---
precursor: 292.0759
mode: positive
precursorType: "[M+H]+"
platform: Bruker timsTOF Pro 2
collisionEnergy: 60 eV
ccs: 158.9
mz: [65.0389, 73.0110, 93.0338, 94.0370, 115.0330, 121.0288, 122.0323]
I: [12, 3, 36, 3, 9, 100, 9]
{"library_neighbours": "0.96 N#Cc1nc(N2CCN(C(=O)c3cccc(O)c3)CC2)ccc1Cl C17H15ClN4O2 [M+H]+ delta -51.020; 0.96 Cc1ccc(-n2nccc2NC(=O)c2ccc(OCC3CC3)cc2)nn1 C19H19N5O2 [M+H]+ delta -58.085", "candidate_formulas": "C13H13N3O3S (+3.0 ppm), C10H12ClF2N5O (-4.2 ppm), C16H9F4N (+5.2 ppm); 49 CHNOPSFCl formulas within 10 ppm", "formula": "C13H13N3O3S", "fragments": "121.0288 C7H5O2+; 115.0330 C4H7N2S+; 93.0338 C6H5O+; 65.0389 C5H5+", "rdbe": "9", "groups": "amide, benzene ring, thiazole", "smiles": "Cc1csc(NC(=O)c2ccccc2OCC(N)=O)n1"}
